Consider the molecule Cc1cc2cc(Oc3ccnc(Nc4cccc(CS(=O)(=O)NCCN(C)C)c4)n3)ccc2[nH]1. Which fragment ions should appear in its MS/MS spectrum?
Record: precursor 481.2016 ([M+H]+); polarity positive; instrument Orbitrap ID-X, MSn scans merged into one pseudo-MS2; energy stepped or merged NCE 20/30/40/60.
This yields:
# Faint (up to 5%)
236.0818 / 224.0820 / 185.0709 / 171.0553 / 130.0651
# Moderate (5 to 30%)
481.2016 / 347.1498 / 235.1230 / 160.0756 / 146.0600 / 143.0728 / 89.1069 / 72.0804 / 70.0286
# Intense (over 30%)
329.1393 / 260.1179
